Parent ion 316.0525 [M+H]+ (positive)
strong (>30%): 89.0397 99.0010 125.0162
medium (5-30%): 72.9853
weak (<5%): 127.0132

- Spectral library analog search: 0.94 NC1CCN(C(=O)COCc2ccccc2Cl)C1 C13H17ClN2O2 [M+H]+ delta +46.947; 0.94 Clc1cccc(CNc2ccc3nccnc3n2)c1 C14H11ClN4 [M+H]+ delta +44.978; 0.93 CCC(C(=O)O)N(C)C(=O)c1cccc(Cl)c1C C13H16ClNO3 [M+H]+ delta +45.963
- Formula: C12H14ClN3O3S
- Give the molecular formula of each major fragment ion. 89.0397 C7H5+
- how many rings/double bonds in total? 7
- Which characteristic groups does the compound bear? sulfonamide, benzene ring, aryl chloride
- Inferred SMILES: Cc1ccc(Cl)c(S(=O)(=O)Nc2nnc(C(C)C)o2)c1
- What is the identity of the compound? 2-chloro-5-methyl-N-[5-(propan-2-yl)-1,3,4-oxadiazol-2-yl]benzene-1-sulfonamide
- Which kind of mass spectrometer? Bruker timsTOF Pro 2
- Energy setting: 60 eV
- CCS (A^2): 167.7
